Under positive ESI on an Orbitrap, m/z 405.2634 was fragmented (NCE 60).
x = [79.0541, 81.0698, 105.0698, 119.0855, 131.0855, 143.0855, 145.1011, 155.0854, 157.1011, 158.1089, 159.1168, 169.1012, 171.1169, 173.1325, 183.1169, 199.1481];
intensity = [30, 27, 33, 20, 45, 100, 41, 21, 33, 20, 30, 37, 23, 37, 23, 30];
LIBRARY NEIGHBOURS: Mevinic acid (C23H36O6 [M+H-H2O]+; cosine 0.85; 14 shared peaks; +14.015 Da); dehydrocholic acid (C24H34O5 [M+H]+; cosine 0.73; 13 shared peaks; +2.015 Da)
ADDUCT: [M+H]+
CANDIDATE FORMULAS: C22H38F2O2S (+0.2 ppm), C24H36O5 (-0.4 ppm), C15H30F2N10O (-2.7 ppm), C21H37FO6 (-3.2 ppm), C17H34ClFN8 (-4.4 ppm); 19 CHNOPSFCl formulas within 5 ppm
FORMULA: C24H36O5
NAME: lovastatin
SMILES: CCC(C)C(=O)OC1CC(C)C=C2C=CC(C)C(CCC3CC(O)CC(=O)O3)C21
REPORTED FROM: Aspergillus terreus, Monascus ruber, Monascus purpureus and 2 more
